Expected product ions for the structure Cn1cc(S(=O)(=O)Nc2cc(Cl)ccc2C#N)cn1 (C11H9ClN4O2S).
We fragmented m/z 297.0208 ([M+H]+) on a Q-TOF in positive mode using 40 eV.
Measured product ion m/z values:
[81.0449, 49] (C4H5N2+)
[82.0522, 100] (C4H6N2+)
[83.0603, 76] (C4H7N2+)
[97.0398, 14]
[115.0311, 3]
[116.0370, 20] (C7H4N2+)
[123.9948, 35] (C6H3ClN+)
[145.0072, 67] (C4H5N2O2S+)
[151.0068, 48]
[152.0141, 36]
CCS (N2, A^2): 164.2
